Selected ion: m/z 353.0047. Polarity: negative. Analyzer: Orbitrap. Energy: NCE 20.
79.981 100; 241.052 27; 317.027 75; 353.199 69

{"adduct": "[M+Cl]-", "candidate_formulas": "C17H4F2N4O (-0.1 ppm), C11H12ClFN4O2S (-0.2 ppm), C14H13F3OS2 (-2.2 ppm), C7H13F2N4O4PS (-3.2 ppm), C14H10F4O2S (+4.8 ppm); 45 CHNOPSFCl formulas within 5 ppm", "formula": "C11H12ClFN4O2S", "neutral_losses": "ClH (hydrogen chloride) to 317.027", "rdbe": "7", "smiles": "n1nn(Cc2ccc(F)c(Cl)c2)cc1CCS(N)(=O)=O"}
